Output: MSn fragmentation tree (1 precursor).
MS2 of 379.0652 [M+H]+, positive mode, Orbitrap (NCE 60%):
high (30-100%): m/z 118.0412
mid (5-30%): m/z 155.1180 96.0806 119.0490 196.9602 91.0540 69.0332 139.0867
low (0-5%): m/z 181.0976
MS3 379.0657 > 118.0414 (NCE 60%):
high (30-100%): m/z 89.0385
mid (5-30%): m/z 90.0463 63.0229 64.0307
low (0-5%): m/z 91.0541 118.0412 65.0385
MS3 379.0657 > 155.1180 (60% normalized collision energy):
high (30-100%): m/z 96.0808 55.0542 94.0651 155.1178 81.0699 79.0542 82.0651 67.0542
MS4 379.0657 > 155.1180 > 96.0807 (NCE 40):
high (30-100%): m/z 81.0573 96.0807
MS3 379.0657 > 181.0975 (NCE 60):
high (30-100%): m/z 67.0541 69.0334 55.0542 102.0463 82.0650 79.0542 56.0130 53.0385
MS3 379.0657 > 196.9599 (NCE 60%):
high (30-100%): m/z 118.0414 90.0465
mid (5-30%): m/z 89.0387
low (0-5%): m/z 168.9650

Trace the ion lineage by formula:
C17H20BrN2O3+ -(C9H14BrN2O2)-> C8H6O+
C17H20BrN2O3+ -(C9H5BrO2)-> C8H15N2O+ -(C2H5NO)-> C6H10N+
C17H20BrN2O3+ -(C8H7BrO)-> C9H13N2O2+
C17H20BrN2O3+ -(C9H14N2O2)-> C8H6BrO+
Question: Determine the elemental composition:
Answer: C17H19BrN2O3
Question: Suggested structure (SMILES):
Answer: O=C1CC2(CCN(C(=O)C3COc4ccc(Br)cc43)CC2)CN1
